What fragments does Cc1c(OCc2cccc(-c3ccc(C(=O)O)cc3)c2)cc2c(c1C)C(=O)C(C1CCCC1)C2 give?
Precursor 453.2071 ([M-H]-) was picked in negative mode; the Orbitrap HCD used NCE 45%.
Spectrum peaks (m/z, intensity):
199.0752 / 15 C13H11O2- | 213.0914 / 15 C14H13O2- | 243.1379 / 100 C16H19O2-.
